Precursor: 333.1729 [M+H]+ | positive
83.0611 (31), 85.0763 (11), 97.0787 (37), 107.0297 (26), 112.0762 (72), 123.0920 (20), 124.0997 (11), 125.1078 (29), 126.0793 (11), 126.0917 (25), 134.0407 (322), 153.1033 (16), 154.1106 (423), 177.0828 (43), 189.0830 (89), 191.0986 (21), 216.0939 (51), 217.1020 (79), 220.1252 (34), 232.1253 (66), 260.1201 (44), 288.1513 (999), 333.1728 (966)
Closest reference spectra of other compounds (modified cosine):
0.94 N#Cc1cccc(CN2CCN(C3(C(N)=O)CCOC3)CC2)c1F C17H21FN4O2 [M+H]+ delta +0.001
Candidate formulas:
C17H21FN4O2 (+2.3 ppm), C16H26ClFN2O2 (-3.2 ppm), C11H26ClFN4O4 (+8.9 ppm); 42 CHNOPSFCl formulas within 10 ppm
What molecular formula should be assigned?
C17H21FN4O2
For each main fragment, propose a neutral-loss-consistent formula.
288.1513 C16H19FN3O+, 154.1106 C8H14N2O+, 134.0407 C8H5FN+
Substructures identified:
amide; tertiary amine; nitrile; benzene ring; piperazine; aryl fluoride
What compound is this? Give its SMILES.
N#Cc1ccc(F)c(CN2CCN(C3(C(N)=O)CCOC3)CC2)c1
Which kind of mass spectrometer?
Bruker timsTOF Pro 2
Which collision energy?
20/40/60 eV combined
CCS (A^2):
175.5
